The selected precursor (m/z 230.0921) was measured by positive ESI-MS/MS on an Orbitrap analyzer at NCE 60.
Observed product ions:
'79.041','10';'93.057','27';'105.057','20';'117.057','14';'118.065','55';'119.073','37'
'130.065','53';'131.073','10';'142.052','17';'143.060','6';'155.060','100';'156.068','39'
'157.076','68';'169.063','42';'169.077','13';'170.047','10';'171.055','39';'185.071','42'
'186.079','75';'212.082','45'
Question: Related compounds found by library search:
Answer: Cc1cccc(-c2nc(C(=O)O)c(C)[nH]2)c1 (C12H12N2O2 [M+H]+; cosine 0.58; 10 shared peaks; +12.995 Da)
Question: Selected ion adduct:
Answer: [M+H]+
Question: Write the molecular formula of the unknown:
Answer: C12H11N3O2
Question: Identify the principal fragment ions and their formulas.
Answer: 186.079 C11H10N2O+, 157.076 C10H9N2+, 155.060 C10H7N2+
Question: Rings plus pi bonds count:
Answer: 9
Question: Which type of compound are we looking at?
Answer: Pyridines and derivatives
Question: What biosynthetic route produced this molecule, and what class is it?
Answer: Alkaloids > Nicotinic acid alkaloids > Pyridine alkaloids
Question: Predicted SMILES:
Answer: COc1cc(C=NO)nc(-c2ccccn2)c1
Question: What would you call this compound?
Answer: (E)-4-Methoxy(2,2'-bipyridine)-6-carboxaldehyde oxime
Question: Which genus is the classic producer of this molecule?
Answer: Streptomyces
